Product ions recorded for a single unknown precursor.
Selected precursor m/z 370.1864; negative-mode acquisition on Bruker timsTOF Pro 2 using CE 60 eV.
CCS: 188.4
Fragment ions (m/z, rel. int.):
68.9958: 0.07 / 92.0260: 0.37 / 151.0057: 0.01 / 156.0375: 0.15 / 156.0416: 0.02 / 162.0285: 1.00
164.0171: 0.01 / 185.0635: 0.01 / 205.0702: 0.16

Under [M-H]-, neutral M equals 370.1864 + 1.0073 = 371.1937 Da.
Within 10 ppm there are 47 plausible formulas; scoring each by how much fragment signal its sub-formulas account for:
C17H24F3N5O +1.0 ppm, 99%
C17H27F2N5S -5.0 ppm, 96%
C14H25N7O5 +5.3 ppm, 96%
Annotation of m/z 68.9958 as CF3- requires C17H24F3N5O; C14H25N7O5 cannot supply it.
The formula C17H24F3N5O best accounts for the observed fragments, at +1.0 ppm and RDBE 7.
Can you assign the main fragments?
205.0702 C7H8F3N4-, loss of C10H15NO
162.0285 C5H3F3N3-, loss of C12H20N2O
156.0375 C6H4F2N3-, loss of C11H19FN2O
68.9958 CF3-, loss of C16H23N5O
Compound: NC1C2CCCC1CC(C(=O)NCCNc1nccc(C(F)(F)F)n1)C2; Formula: C17H24F3N5O
